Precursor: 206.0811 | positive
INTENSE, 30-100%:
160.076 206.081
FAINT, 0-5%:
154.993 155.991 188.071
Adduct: [M+H]+
Neutral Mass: 205.0739
Formula: C11H11NO3
Smiles: CN1C(=O)CC(C(=O)O)c2ccccc21
Instrument: Orbitrap ID-X
Collision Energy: 15% (normalized)
